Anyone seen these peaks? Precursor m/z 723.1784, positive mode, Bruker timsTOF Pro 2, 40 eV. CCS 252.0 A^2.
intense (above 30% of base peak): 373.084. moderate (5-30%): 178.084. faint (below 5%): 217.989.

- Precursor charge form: [2M+Na]+
- State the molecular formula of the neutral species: C16H18N2O5S
- Assigned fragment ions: 178.084 C8H13NNaO2+
- Connectivity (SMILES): O=C(c1ncoc1-c1cccs1)N(CCC(=O)O)CC1CCCO1
